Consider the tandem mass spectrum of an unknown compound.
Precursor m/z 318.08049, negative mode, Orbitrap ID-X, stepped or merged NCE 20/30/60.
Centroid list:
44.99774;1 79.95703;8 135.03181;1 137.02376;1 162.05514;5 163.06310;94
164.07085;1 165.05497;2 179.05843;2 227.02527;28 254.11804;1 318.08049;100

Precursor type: [M-H]-
MONOISOTOPIC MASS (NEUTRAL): 319.0878
Precursor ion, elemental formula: C16H16NO4S-
Which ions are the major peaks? 227.02527 C9H9NO4S-, 163.06310 C9H9NO2-, 79.95703 O3S-
Ion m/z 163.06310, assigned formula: C9H9NO2-
Which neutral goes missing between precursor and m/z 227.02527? C7H7
What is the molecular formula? C16H17NO4S
Anyone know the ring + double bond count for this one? 9
Substructures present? ester; aniline nitrogen; sulfonamide; benzene ring
Assigned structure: c1ccc(C(=O)OCC)cc1NS(=O)(=O)Cc1ccccc1
